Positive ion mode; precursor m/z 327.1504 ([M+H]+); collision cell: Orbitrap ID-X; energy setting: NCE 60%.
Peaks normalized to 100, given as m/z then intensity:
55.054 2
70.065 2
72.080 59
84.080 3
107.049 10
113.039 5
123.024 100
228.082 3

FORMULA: C19H19FN2O2
SMILES: C(C(=O)N1CCCC1)c1ccc(NC(=O)c2cccc(F)c2)cc1
